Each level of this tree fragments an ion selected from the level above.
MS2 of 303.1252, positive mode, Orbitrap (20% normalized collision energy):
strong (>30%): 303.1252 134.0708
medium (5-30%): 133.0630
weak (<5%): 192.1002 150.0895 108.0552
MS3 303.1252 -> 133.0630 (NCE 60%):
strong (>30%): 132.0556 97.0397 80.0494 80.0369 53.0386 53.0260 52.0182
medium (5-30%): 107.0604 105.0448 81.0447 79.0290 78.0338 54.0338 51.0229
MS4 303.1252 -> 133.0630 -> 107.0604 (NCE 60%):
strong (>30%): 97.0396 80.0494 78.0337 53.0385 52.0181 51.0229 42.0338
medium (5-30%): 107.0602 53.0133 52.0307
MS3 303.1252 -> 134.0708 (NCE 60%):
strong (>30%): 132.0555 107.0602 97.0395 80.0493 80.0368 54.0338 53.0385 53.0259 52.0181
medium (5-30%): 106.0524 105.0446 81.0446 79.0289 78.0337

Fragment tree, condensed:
C15H16FN4O2+ -(C8H9FNO2)-> C7H7N3+ -(CN)-> C6H7N2+
C15H16FN4O2+ -(C8H8FNO2)-> C7H8N3+
Question: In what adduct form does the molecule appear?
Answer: [M+H]+
Question: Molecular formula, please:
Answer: C15H15FN4O2
Question: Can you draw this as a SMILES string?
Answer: c1cc(OCC(=O)NC2CN(c3cnccn3)C2)ccc1F
